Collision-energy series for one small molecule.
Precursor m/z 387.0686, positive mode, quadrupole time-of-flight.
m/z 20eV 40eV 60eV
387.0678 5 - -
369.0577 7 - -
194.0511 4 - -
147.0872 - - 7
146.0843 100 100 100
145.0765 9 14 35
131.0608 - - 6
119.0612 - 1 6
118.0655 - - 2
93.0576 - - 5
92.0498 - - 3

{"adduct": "[M+H]+", "formula": "C18H15ClN4O2S", "smiles": "Cc1cccn2cc(CS(=O)Cc3noc(-c4ccc(Cl)cc4)n3)nc12"}
